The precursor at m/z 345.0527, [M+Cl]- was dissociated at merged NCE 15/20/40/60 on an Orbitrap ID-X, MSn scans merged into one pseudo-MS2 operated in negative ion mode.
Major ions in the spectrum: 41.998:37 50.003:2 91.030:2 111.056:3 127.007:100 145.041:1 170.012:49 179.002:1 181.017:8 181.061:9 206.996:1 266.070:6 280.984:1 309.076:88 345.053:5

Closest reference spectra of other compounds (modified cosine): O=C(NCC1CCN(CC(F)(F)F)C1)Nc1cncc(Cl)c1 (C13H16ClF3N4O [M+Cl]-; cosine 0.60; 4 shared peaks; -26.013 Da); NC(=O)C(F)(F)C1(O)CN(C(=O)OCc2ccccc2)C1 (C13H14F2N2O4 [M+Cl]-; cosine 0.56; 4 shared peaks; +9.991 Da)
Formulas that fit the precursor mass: C13H15ClN4O3 (+0.1 ppm), C10H18N2O7S (-0.6 ppm), C11H16F6OS (+2.2 ppm), C10H16ClFN4O4 (-3.6 ppm); 33 CHNOPSFCl formulas within 5 ppm
Provide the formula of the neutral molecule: C13H15ClN4O3
Detected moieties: imide; urea; pyridine; aryl chloride
Candidate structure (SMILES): CC(C)N1C(=O)CC(NC(=O)Nc2cncc(Cl)c2)C1=O
